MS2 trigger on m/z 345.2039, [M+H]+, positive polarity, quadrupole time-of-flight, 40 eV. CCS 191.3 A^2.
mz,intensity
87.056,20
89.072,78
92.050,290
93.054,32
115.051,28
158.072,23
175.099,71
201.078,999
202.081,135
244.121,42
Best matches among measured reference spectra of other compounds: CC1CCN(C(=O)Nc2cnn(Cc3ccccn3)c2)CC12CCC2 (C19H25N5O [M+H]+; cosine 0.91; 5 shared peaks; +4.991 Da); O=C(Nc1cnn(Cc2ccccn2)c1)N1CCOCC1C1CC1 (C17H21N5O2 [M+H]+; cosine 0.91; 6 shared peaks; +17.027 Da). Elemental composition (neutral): C17H24N6O2. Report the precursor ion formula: C17H25N6O2+. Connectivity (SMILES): N(C(=O)C(C)NC(=O)Nc1cnn(Cc2ccccn2)c1)C(C)(C)C.
